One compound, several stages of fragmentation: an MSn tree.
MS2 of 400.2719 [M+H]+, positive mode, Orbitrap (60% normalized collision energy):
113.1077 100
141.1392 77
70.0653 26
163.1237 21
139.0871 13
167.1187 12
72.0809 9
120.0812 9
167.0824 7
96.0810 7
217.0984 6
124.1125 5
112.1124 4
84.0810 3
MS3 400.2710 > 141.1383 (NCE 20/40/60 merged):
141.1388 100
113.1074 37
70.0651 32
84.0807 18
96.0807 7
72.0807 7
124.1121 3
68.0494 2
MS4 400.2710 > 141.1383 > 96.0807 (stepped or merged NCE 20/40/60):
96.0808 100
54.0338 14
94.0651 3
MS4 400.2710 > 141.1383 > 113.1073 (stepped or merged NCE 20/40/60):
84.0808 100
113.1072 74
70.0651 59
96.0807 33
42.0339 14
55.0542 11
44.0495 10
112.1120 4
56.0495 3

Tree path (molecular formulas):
C22H34N5O2+ -(C14H17N3O2)-> C8H17N2+ -(C2H7N)-> C6H10N+
C22H34N5O2+ -(C14H17N3O2)-> C8H17N2+ -(C2H4)-> C6H13N2+
FORMULA: C22H33N5O2
SMILES: O=C(CCNC(=O)N1CCC(N2CCCC2)C1)N1CCN(c2ccccc2)CC1
